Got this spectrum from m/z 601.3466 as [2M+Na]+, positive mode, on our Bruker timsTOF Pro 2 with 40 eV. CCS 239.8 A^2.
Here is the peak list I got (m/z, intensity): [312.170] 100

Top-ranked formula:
C16H23N3O2
Precursor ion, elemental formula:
C32H46N6NaO4+
